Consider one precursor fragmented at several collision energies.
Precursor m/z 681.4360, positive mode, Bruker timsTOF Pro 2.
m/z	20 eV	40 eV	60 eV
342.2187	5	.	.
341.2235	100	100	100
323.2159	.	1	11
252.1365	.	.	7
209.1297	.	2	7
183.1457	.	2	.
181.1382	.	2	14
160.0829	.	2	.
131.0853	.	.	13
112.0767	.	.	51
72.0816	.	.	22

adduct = [2M+H]+
formula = C21H28N2O2
smiles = Cc1ccc(C=CCC(=O)N2CCC(C(=O)N3CCCC3)CC2)cc1
